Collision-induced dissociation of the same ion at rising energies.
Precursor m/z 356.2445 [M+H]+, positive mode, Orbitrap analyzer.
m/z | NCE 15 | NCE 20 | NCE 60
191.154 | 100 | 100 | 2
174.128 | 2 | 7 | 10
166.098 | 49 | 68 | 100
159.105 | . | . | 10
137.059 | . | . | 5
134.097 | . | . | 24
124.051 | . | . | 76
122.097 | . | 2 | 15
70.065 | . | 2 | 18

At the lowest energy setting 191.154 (C12H19N2+) is the base peak; at the highest, 166.098 (C8H12N3O+) is.
1. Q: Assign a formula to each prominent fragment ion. 191.154 C12H19N2+, 166.098 C8H12N3O+, 159.105 C11H13N+, 134.097 C9H12N+, 124.051 C5H6N3O+, 122.097 C8H12N+, 70.065 C4H8N+
2. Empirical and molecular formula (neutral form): C20H29N5O
3. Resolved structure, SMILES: c1cccc2c1N(C)CC(CC)N(C(=O)Nc1cc(CCC)nn1C)C2
